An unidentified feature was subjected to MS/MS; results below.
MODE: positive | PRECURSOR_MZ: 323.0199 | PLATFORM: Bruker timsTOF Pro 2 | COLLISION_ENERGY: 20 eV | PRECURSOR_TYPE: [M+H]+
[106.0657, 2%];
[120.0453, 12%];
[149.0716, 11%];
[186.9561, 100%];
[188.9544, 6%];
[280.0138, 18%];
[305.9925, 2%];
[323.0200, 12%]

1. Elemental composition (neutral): C14H12BrFN2O
2. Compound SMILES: NC(=O)c1cccc(NCc2c(F)cccc2Br)c1
